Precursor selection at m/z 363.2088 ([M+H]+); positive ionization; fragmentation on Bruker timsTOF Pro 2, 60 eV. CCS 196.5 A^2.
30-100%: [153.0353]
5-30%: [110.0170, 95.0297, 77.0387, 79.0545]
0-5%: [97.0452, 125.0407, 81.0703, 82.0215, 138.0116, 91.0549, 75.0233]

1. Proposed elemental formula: C20H27FN2O3
2. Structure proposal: COc1ccc(C(=O)N2CCN(C(=O)CCC3CCCC3)CC2)c(F)c1
